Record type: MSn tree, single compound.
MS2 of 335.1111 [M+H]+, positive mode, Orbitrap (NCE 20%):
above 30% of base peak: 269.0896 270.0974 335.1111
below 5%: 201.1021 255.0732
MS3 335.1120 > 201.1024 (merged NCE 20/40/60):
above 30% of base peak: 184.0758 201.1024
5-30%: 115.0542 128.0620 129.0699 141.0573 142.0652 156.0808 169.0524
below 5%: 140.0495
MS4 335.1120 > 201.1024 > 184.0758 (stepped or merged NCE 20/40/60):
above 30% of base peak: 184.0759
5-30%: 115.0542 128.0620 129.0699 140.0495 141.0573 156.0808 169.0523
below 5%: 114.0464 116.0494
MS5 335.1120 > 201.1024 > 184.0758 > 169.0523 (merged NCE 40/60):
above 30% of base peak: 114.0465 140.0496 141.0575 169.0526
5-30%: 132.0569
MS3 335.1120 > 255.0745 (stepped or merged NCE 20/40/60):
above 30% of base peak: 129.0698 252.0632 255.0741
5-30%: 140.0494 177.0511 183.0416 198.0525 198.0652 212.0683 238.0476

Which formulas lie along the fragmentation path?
C16H14F3N4O+ -(C4HF3N2)-> C12H13N2O+ -(H3N)-> C12H10NO+ -(CH3)-> C11H7NO+
C16H14F3N4O+ -(C4H4N2)-> C12H10F3N2O+
{"formula": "C16H13F3N4O", "name": "BQU57", "smiles": "c12c(C)nn(C)c1OC(N)=C(C#N)C2c1ccc(C(F)(F)F)cc1"}
